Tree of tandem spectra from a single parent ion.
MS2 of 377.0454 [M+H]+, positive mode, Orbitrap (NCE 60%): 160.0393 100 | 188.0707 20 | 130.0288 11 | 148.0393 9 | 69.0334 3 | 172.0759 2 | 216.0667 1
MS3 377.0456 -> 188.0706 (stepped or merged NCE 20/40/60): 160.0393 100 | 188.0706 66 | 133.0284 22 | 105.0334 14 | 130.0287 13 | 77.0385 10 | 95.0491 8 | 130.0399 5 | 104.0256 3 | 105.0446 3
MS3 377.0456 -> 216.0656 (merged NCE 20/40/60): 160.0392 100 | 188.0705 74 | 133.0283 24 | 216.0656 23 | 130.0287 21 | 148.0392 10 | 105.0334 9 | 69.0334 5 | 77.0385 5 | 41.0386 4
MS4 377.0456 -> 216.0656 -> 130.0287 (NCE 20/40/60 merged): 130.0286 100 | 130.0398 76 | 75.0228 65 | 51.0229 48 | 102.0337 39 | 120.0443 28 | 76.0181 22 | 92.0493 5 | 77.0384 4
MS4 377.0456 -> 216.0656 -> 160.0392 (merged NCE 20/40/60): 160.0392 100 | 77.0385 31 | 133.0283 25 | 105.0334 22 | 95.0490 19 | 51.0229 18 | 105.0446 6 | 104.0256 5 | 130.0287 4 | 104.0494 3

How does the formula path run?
C18H15Cl2N2O3+ -(C7H5Cl2NO)-> C11H10NO2+
C18H15Cl2N2O3+ -(C6H5Cl2N)-> C12H10NO3+ -(C4H6O2)-> C8H4NO+
C18H15Cl2N2O3+ -(C6H5Cl2N)-> C12H10NO3+ -(C3H4O)-> C9H6NO2+
Predicted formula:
C18H14Cl2N2O3
Proposed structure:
O=C(CCCN1C(=O)c2ccccc2C1=O)Nc1cccc(Cl)c1Cl
